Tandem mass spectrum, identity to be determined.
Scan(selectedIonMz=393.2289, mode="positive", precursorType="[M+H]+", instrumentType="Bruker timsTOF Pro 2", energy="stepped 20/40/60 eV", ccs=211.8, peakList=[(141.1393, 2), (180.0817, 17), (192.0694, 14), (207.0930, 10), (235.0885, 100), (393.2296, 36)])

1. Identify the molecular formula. C23H28N4O2
2. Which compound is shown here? 2-{4-[1-(3-methylphenyl)-1H-1,3-benzodiazole-5-carbonyl]piperazin-1-yl}butan-1-ol
3. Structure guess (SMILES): C1CN(C(CC)CO)CCN1C(=O)c1ccc2c(c1)ncn2-c1cccc(C)c1
